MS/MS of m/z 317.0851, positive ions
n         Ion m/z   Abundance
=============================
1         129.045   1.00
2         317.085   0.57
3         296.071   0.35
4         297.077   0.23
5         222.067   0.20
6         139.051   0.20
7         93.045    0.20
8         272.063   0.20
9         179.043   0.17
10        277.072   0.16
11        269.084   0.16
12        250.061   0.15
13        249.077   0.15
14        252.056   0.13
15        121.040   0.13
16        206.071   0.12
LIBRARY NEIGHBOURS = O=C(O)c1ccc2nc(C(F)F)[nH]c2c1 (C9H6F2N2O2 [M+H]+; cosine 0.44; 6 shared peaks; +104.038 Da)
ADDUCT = [M+H]+
CANDIDATE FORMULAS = C15H10F2N4O2 (+2.0 ppm), C15H13FN4OS (-5.0 ppm), C10H10F6N4O (+6.1 ppm), C9H13ClN8O3 (-6.6 ppm); 68 CHNOPSFCl formulas within 10 ppm
FORMULA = C15H10F2N4O2
FRAGMENTS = 297.077 C15H10FN4O2+; 296.071 C15H9FN4O2+; 272.063 C14H8F2N3O+; 222.067 C13H8N3O+; 179.043 C9H5F2N2+; 139.051 C6H7N2O2+; 129.045 C8H5N2+; 93.045 C5H5N2+
SMILES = NC(=O)c1cncc(Oc2nc(C(F)F)nc3ccccc23)c1
INSTRUMENT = Bruker timsTOF Pro 2
COLLISION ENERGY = 40 eV
CCS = 173.1
